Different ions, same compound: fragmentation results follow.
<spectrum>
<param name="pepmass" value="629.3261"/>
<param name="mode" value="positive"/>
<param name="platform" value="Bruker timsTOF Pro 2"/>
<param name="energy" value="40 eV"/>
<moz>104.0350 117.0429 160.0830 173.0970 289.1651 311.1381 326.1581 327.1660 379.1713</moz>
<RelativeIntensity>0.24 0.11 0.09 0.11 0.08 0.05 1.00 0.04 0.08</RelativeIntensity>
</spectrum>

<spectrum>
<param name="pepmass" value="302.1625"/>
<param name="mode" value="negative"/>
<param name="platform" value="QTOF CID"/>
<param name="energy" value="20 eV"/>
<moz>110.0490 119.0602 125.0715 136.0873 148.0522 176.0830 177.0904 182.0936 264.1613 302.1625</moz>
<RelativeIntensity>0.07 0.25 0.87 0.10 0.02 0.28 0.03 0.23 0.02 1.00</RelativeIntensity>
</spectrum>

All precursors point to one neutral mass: 303.1684 from 629.3261 as [2M+Na]+, 303.1698 from 302.1625 as [M-H]-.
Question: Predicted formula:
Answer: C15H21N5O2
Question: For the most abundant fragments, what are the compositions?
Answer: from the [2M+Na]+ precursor, 326.1581 C15H21N5NaO2+; 117.0429 C5H6N2Na+
Question: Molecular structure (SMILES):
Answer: Cc1nn(C)c(C)c1OCC(=O)N1CCCC1c1ncc[nH]1
